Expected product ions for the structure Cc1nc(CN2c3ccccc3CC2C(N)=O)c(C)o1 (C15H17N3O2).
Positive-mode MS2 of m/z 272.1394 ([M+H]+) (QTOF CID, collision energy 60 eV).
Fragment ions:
69.034:100 110.060:76[C6H8NO+] 118.065:61[C8H8N+] 91.055:24[C7H7+] 130.065:15[C9H8N+] 115.056:8[C9H7+] 117.070:5[C9H9+] 167.074:5 77.038:4[C6H5+] 143.074:3[C10H9N+]
